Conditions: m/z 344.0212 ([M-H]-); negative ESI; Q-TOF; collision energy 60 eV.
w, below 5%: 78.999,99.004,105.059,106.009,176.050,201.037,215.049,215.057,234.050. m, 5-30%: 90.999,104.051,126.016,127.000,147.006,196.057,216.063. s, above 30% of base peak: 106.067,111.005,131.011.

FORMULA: C14H10F3NO4S
SMILES: Cc1ccc(NS(=O)(=O)c2cc(F)c(F)cc2F)cc1C(=O)O
